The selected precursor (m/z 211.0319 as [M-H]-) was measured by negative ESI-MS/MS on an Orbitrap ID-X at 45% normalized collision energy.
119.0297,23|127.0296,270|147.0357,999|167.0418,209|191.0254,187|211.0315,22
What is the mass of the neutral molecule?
212.0397
Which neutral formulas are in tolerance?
C14H9Cl (-0.5 ppm), C6H13ClN2O2S (+2.6 ppm), C9H6F2N2O2 (-2.6 ppm), C12H5FN2O (+2.8 ppm); 6 CHNOPSFCl formulas within 5 ppm
Which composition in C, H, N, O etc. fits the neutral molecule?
C9H6F2N2O2
What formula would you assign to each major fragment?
167.0418 C8H5F2N2-; 147.0357 C8H4FN2-; 127.0296 C8H3N2-
What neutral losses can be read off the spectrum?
CO2 (carbon dioxide) to 167.0418
What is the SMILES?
O=C(O)c1ccc2nc(C(F)F)[nH]c2c1
